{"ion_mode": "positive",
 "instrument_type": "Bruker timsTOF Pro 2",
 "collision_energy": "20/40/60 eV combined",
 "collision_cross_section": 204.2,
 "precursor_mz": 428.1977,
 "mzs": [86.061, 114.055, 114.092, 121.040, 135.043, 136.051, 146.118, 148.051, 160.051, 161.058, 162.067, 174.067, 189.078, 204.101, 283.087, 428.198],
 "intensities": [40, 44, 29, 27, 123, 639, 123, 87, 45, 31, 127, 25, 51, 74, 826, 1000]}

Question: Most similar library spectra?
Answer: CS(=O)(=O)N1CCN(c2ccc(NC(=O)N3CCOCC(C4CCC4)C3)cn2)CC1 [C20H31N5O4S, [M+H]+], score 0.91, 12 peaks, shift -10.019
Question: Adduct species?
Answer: [M+H]+
Question: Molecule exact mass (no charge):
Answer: 427.1889
Question: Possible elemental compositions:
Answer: C24H27F2N3S (+2.5 ppm), C18H29N5O5S (+3.5 ppm), C19H33F3NO2PS (-4.1 ppm), C15H33N5O5S2 (-4.4 ppm); 125 CHNOPSFCl formulas within 10 ppm
Question: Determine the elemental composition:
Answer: C18H29N5O5S
Question: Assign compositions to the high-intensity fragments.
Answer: 283.087 C11H15N4O3S+, 189.078 C9H9N4O+, 162.067 C8H8N3O+, 160.051 C8H6N3O+, 148.051 C7H6N3O+, 146.118 C7H16NO2+, 136.051 C6H6N3O+, 114.055 C5H8NO2+
Question: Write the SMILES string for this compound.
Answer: COCCC1COCCN1C(=O)Nc1ccc(N2CCN(S(C)(=O)=O)CC2)nc1
